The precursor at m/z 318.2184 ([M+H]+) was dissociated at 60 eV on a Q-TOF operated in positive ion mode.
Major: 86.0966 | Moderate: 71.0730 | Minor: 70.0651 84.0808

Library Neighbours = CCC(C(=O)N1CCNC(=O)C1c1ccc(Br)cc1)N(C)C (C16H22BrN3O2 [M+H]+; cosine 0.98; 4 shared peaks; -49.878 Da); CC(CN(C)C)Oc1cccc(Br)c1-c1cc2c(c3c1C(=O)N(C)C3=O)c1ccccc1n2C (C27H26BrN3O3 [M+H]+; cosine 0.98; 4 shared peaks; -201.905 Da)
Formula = C18H27N3O2
Precursor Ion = C18H28N3O2+
Fragments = 86.0966 C5H12N+; 84.0808 C5H10N+; 71.0730 C4H9N+
Smiles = CCC(C(=O)NCC1CC(=O)N(C)C1c1ccccc1)N(C)C
Name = 2-(dimethylamino)-N-[(1-methyl-5-oxo-2-phenylpyrrolidin-3-yl)methyl]butanamide
